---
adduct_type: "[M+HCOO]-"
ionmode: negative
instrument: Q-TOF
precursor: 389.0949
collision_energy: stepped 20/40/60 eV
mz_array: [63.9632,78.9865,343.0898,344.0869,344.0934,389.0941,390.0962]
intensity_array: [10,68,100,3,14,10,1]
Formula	C15H21ClN2O3S
Smiles	CC(CCS(C)(=O)=O)NC(=O)NC1CCc2c(Cl)cccc21
